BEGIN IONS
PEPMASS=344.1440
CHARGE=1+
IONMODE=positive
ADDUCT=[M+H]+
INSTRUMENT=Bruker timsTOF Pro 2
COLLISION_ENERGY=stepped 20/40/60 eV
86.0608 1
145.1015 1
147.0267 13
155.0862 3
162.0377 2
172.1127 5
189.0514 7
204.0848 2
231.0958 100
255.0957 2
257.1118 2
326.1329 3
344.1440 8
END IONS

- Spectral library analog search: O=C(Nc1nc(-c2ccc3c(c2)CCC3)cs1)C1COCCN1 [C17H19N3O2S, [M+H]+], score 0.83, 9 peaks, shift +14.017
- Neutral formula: C18H21N3O2S
- Looking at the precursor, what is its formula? C18H22N3O2S+
- Fragment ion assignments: 231.0958 C13H15N2S+
- Molecular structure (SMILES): CC(=O)NC(C)C(=O)Nc1nc(-c2ccc3c(c2)CCCC3)cs1
- Exam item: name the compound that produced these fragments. 2-acetamido-N-[4-(5,6,7,8-tetrahydronaphthalen-2-yl)-1,3-thiazol-2-yl]propanamide
